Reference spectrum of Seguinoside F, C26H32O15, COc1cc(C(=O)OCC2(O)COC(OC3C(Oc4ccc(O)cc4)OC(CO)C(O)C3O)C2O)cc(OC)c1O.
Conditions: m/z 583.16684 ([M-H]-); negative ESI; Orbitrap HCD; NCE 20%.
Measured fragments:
137.02417/0.10 = C7H5O3-; 197.04500/1.00 = C9H9O5-
